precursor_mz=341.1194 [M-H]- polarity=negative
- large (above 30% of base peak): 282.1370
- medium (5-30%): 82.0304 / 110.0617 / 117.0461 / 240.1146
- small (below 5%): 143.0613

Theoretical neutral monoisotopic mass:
342.1263
Possible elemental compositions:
C20H19FO4 (-0.2 ppm), C16H18N6OS (+1.2 ppm), C14H28Cl2N2OS (-9.5 ppm); 71 CHNOPSFCl formulas within 10 ppm
So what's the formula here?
C16H18N6OS
Output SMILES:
N#Cc1ccc(N2CCCN(CC(=O)Nc3nncs3)CC2)cc1
Library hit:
2-[4-(4-cyanophenyl)-1,4-diazepan-1-yl]-N-(1,3,4-thiadiazol-2-yl)acetamide
Instrument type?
Bruker timsTOF Pro 2
CE:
40 eV
Collision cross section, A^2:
182.7
